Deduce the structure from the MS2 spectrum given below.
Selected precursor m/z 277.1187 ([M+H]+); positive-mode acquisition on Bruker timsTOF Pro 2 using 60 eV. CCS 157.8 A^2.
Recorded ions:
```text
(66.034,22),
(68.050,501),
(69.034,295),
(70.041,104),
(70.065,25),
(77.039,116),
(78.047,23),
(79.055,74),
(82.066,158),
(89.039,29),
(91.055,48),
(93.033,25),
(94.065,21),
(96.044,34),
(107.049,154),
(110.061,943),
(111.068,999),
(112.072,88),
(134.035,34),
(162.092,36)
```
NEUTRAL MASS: 276.1110
PRECURSOR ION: C14H17N2O4+
FRAGMENTS: 111.068 C6H9NO+, 110.061 C6H8NO+, 107.049 C7H7O+, 91.055 C7H7+, 82.066 C5H8N+, 79.055 C6H7+, 77.039 C6H5+, 68.050 C4H6N+
DIAGNOSTIC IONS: 77.039 = phenyl
FORMULA: C14H16N2O4
RDBE: 8
GROUPS: amide; benzene ring
SMILES: Cc1nc(COc2ccc(OCC(N)=O)cc2)oc1C
